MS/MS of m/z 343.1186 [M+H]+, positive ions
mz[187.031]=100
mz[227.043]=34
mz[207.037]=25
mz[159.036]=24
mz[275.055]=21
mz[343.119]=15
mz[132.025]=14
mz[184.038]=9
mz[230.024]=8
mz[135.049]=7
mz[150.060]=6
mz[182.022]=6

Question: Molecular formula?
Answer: C15H14F4N4O
Question: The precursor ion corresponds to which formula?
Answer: C15H15F4N4O+
Question: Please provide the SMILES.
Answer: O=C(NC1CCCC1)c1nnn(-c2ccccc2F)c1C(F)(F)F
Question: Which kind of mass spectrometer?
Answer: Bruker timsTOF Pro 2
Question: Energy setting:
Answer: 20/40/60 eV combined
Question: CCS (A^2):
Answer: 169.8
